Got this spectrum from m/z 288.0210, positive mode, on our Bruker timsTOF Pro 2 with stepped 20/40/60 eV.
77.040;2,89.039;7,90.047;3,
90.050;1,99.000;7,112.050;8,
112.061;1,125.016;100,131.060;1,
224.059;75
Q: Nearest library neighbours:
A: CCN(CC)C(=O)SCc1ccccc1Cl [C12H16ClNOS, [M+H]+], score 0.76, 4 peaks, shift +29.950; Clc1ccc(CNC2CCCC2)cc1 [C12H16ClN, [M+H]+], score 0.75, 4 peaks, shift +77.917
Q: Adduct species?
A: [M+H]+
Q: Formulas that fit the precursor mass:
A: C11H5F4N3S (-1.1 ppm), C10H10ClN3O3S (+2.0 ppm), C8H12ClF2N3S2 (+2.8 ppm); 47 CHNOPSFCl formulas within 10 ppm
Q: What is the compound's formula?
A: C10H10ClN3O3S
Q: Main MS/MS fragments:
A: 90.047 C7H6+; 89.039 C7H5+
Q: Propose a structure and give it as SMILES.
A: Cn1c(O)nnc1S(=O)(=O)Cc1ccc(Cl)cc1
